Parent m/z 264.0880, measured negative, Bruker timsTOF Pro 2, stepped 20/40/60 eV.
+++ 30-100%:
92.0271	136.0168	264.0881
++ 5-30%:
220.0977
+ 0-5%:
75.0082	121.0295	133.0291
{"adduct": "[M-H]-", "neutral_mass": "265.0950", "precursor_ion": "C13H14NO5-", "fragments": "220.0977 C12H14NO3-, 136.0168 C7H4O3-, 92.0271 C6H4O-", "neutral_losses": "CO2 (carbon dioxide) to 220.0977", "formula": "C13H15NO5", "rdbe": "7", "groups": "ester, amide, phenol, benzene ring, morpholine", "smiles": "C(=O)(OCC(=O)N1CCOCC1)c1ccc(O)cc1"}
